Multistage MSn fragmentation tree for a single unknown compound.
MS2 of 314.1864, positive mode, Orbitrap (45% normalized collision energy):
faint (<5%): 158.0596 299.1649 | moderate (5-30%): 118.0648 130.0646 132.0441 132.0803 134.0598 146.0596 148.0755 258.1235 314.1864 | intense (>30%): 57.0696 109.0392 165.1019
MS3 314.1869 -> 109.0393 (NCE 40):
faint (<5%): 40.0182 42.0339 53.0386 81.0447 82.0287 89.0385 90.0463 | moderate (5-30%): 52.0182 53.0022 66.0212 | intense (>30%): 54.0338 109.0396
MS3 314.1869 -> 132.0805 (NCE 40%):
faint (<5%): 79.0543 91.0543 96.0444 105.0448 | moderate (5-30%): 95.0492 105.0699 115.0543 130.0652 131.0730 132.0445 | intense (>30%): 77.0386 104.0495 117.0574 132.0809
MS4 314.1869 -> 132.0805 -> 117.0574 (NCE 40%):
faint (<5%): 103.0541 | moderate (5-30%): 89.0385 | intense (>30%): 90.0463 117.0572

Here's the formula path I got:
C18H24N3O2+ -(C13H19NO)-> C5H5N2O+
C18H24N3O2+ -(C9H14N2O2)-> C9H10N+ -(CH3)-> C8H7N+
{"adduct": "[M+H]+", "formula": "C18H23N3O2", "smiles": "Cn1nc(C(C)(C)C)cc1C(=O)N1CC(CO)c2ccccc21"}
